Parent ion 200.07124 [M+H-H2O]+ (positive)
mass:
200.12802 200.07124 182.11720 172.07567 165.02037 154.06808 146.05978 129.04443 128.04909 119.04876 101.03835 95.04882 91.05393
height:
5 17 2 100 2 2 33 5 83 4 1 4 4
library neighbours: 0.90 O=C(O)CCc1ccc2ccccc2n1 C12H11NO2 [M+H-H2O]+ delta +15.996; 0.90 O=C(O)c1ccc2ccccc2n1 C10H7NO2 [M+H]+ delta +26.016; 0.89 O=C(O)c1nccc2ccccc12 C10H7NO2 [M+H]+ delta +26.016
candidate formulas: C9H12FNO4 (-2.3 ppm), C12H11NO3 (+2.9 ppm), C10H13F2NS (+3.9 ppm); 4 CHNOPSFCl formulas within 5 ppm
formula: C12H11NO3
fragments: 172.07567 C11H10NO+; 146.05978 C9H8NO+; 128.04909 C9H6N+
smiles: c1ccc2c(=O)n(C(C)C(=O)O)ccc2c1
instrument: Orbitrap ID-X
collision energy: stepped or merged NCE 20/30/60
